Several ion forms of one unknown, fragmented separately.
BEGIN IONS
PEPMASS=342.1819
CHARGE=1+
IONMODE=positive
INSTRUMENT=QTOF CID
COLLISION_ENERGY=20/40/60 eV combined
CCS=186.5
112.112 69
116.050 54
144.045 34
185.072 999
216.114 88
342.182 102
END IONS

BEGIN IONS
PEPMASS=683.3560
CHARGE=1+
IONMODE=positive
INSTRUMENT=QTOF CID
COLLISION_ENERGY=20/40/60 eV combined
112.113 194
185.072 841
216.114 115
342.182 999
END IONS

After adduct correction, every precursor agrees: 341.1746 from 342.1819 as [M+H]+, 341.1744 from 683.3560 as [2M+H]+.
1. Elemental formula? C19H23N3O3
2. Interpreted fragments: from the [2M+H]+ precursor, 342.182 C19H24N3O3+; 216.114 C12H14N3O+; 185.072 C11H9N2O+; 112.113 C7H14N+
3. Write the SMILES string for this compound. Cc1nn(-c2ccccc2)cc1C(=O)N(C)C1(C(=O)O)CCCCC1
4. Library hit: 1-(N-methyl-3-methyl-1-phenyl-1H-pyrazole-4-amido)cyclohexane-1-carboxylic acid
